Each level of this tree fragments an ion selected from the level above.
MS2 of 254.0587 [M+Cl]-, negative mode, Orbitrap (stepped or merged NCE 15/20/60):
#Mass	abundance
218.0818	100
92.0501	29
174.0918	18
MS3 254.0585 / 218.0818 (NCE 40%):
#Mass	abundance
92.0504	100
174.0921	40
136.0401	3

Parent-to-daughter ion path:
C12H13ClNO3-, minus ClH gives C12H12NO3-
{"formula": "C12H13NO3", "smiles": "C1(C(=O)Nc2ccc(C(=O)O)cc2)CC1C"}
